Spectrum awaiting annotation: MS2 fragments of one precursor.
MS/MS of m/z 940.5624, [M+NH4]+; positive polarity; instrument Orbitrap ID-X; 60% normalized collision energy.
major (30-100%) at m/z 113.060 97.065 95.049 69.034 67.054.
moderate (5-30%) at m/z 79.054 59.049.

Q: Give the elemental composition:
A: C49H78O16
Q: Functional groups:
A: ester, ketone, alcohol, methoxy, steroid-type tetracycle
Q: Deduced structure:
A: COC1CC(OC2C(C)OC(OC3C(C)OC(OC4CCC5(C)C(=CCC6(O)C5CC(OC(=O)C=C(C)C(C)C)C5(C)C(O)(C(C)=O)CCC65O)C4)CC3OC)CC2OC)OC(C)C1O
Q: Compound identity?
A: Qingyangshengenin B
Q: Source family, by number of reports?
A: Apocynaceae
